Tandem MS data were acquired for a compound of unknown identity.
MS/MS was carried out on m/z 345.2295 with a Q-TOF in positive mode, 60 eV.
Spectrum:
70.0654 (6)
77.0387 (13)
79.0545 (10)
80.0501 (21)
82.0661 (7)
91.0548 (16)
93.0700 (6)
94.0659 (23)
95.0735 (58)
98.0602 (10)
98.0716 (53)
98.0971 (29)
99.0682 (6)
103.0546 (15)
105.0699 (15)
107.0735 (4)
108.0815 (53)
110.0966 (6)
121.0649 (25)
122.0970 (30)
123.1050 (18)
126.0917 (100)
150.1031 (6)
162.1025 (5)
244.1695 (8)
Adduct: [M+H]+
Formula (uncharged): C19H28N4O2
Molecular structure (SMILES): CCc1cccc(OCCN2CCCC(O)(Cc3nncn3C)C2)c1
Proposed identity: 1-[2-(3-ethylphenoxy)ethyl]-3-[(4-methyl-4H-1,2,4-triazol-3-yl)methyl]piperidin-3-ol
